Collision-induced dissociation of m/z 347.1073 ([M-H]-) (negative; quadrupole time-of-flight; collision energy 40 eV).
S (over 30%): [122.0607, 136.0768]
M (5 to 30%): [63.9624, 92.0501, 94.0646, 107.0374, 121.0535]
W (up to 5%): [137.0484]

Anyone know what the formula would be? C17H20N2O4S
Anyone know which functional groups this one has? amide; benzene ring; pyridine
Predicted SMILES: Cn1ccc(CS(=O)(=O)CC(=O)NCCc2ccccc2)cc1=O
